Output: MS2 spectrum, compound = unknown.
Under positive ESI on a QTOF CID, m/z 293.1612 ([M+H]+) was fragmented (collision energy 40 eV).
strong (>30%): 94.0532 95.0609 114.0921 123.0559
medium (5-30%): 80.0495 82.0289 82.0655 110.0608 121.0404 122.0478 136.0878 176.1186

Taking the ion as [M+H]+, the neutral mass is 293.1612 - 1.0073 = 292.1539 Da.
Candidates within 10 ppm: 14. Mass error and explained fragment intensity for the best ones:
C14H20N4O3 +1.3 ppm, 100%
C9H21ClN8O +4.2 ppm, 79%
C8H21N8O2P +4.8 ppm, 94%
C12H19F3N4O +9.7 ppm, 92%
Given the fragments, C14H20N4O3 is the most plausible formula (+1.3 ppm; RDBE 7).
Interpretation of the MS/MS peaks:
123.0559 C6H7N2O+, loss of C8H14N2O2
122.0478 C6H6N2O+, loss of C8H15N2O2
121.0404 C6H5N2O+, loss of C8H16N2O2
114.0921 C6H12NO+, loss of C8H9N3O2
95.0609 C5H7N2+, loss of C9H14N2O3
94.0532 C5H6N2+, loss of C9H15N2O3
82.0655 C5H8N+, loss of C9H13N3O3
Confirmed: CNC(=O)C1(COC)CCCN1C(=O)c1cnnc(C)c1 (C14H20N4O3).
